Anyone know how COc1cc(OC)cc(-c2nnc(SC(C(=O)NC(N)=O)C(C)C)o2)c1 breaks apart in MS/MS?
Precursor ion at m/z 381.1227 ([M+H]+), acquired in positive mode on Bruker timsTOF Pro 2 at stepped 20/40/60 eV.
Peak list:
261.124 (100)
364.098 (64)
219.113 (30)
165.056 (29)
163.064 (28)
137.060 (22)
122.037 (20)
83.049 (10)
204.090 (10)
164.071 (10)
205.062 (10)
293.094 (9)
179.083 (9)
239.049 (8)
107.049 (7)
77.039 (6)
Ion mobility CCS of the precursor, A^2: 194.8
